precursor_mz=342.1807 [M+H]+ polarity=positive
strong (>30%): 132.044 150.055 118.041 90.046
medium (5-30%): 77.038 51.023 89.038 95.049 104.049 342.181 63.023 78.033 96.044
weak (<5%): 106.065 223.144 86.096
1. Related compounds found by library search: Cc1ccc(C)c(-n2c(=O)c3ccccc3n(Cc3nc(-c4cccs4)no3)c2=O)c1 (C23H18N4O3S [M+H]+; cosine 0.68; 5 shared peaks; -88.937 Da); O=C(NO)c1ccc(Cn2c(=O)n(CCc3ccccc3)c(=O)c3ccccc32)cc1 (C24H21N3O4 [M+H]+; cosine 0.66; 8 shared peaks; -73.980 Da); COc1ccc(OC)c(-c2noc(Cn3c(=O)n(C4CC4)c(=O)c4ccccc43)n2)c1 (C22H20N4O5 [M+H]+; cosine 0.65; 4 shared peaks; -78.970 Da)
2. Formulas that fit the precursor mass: C17H25F2N3S (-0.9 ppm), C19H23N3O3 (-1.5 ppm), C14H26F3N3OS (-4.2 ppm); 21 CHNOPSFCl formulas within 5 ppm
3. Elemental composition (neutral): C19H23N3O3
4. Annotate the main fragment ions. 150.055 C8H8NO2+; 132.044 C8H6NO+; 90.046 C7H6+
5. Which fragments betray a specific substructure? 77.038 = phenyl
6. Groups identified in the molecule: amide, urea, benzene ring
7. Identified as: Nexturastat A
8. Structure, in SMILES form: CCCCN(Cc1ccc(C(=O)NO)cc1)C(=O)Nc1ccccc1
9. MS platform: Orbitrap ID-X, MSn scans merged into one pseudo-MS2
10. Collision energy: merged NCE 20/30/40/60
